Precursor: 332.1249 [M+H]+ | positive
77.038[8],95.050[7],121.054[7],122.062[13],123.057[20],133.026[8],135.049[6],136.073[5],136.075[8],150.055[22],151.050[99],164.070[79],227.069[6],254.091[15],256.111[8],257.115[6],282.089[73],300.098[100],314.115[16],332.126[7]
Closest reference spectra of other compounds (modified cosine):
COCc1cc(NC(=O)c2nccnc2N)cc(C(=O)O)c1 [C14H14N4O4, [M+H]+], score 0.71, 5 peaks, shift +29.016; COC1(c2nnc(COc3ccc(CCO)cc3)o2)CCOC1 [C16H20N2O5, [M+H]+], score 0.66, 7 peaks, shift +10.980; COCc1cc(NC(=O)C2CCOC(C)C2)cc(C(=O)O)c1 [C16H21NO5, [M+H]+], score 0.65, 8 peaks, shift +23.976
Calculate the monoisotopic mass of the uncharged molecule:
331.1168
Anyone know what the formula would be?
C16H17N3O5
Which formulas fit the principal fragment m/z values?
300.098 C15H14N3O4+; 164.070 C9H10NO2+; 151.050 C7H7N2O2+
Which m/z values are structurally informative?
77.038 = phenyl
Can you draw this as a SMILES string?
COCc1cc(NC(=O)c2c(C)c(C)n[nH]c2=O)cc(C(=O)O)c1
Instrument:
Bruker timsTOF Pro 2
Energy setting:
20/40/60 eV combined
Collision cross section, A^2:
174.4
